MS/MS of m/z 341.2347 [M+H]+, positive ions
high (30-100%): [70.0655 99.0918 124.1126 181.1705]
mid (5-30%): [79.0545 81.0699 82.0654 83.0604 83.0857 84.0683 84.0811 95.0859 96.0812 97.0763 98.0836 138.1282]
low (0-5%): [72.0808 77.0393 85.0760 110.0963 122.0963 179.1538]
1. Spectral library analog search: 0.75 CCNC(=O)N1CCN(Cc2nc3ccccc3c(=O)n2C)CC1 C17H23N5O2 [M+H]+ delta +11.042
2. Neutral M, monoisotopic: 340.2263
3. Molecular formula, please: C20H28N4O
4. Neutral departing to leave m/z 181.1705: C9H8N2O
5. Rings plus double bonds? 9
6. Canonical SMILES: c1cc(NC(=O)CCN2CCN(C3CCCCC3)CC2)ccc1C#N
7. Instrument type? Bruker timsTOF Pro 2
8. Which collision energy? 60 eV
9. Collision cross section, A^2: 197.3
